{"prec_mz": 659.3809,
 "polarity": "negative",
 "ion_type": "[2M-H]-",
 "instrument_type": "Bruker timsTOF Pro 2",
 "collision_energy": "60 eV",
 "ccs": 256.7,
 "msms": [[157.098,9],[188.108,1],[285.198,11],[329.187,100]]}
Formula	C19H26N2O3
Fragments	329.187 C19H25N2O3-, 285.198 C18H25N2O-, 157.098 C7H13N2O2-
Smiles	O=C(O)CN1CCC(NC(=O)CC2CCCc3ccccc32)CC1
